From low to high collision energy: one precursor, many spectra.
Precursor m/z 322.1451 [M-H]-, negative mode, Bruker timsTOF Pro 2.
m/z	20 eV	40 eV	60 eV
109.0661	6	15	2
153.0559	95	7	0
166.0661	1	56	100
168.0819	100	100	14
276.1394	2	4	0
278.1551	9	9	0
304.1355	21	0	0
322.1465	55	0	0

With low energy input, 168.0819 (C12H10N-) is the prominent product ion; with high energy input, 166.0661 (C12H8N-) is.
- For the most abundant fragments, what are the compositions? 304.1355 C20H18NO2-; 168.0819 C12H10N-; 166.0661 C12H8N-; 153.0559 C8H9O3-; 109.0661 C7H9O-
- Determine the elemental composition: C20H21NO3
- Known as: 2-[([1,1'-biphenyl]-2-ylamino)carbonyl]cyclohexanecarboxylic acid
- 2D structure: O=C(O)C1CCCCC1C(=O)Nc1ccccc1-c1ccccc1
